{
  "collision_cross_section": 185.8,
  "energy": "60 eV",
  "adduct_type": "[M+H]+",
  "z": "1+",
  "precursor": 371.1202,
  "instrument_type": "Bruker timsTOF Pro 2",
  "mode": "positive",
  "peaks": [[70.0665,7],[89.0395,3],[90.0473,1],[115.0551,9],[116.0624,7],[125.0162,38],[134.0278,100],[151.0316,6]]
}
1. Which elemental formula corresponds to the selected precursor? C17H24ClN2O3S+
2. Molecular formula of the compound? C17H23ClN2O3S
3. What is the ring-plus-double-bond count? 7
4. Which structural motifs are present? amide; sulfonamide; benzene ring; aryl chloride
5. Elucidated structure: O=S1(=O)CCCN1CC(=O)N1CCCCCC1c1ccc(Cl)cc1
